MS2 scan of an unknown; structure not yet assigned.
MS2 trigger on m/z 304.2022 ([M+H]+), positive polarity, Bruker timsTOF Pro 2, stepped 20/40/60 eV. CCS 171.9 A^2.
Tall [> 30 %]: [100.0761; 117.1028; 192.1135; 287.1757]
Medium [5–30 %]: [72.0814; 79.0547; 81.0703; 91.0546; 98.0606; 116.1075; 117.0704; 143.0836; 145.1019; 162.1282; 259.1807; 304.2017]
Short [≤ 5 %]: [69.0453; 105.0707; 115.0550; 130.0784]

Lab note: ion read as [M+H]+, so M = 304.2022 - 1.0073 = 303.1949 Da.
Accurate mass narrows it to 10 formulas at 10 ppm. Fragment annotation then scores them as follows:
C17H25N3O2 +0.8 ppm, 96%
C12H25F4N3O +5.1 ppm, 48%
C10H22FN9O +5.9 ppm, 82%
C15H24F3N3 +8.9 ppm, 57%
The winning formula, C17H25N3O2, shows a +0.8 ppm deviation and RDBE 7.
The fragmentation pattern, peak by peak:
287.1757 C17H23N2O2+, loss of ammonia (H3N)
259.1807 C16H23N2O+, loss of formamide (or NH3 + CO) (CH3NO)
192.1135 C10H14N3O+, loss of C7H12O
145.1019 C11H13+, loss of C6H13N3O2
117.1028 C5H13N2O+, loss of C12H13NO
100.0761 C5H10NO+, loss of C12H16N2O
72.0814 C4H10N+, loss of C13H16N2O2
What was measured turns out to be CC1(CNC(=O)NCC(C)(C)C(N)=O)Cc2ccccc2C1, i.e. C17H25N3O2.
